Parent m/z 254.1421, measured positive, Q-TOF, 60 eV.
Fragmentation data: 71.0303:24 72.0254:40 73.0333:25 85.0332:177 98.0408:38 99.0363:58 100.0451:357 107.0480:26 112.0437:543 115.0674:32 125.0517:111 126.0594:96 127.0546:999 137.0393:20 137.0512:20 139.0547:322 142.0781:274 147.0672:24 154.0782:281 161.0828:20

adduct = [M+H]+
fragments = 154.0782 C7H9FN3+; 142.0781 C6H9FN3+; 126.0594 C6H7FN2+; 125.0517 C6H6FN2+; 112.0437 C5H5FN2+
formula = C11H16FN5O
groups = urea, pyrimidine, aryl fluoride
smiles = CCc1ncnc(N2CC(NC(=O)NC)C2)c1F
